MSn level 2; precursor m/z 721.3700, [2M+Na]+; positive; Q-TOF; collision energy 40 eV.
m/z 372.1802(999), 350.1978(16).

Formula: C20H23N5O. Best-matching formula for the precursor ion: C40H46N10NaO2+. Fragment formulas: 372.1802 C20H23N5NaO+.
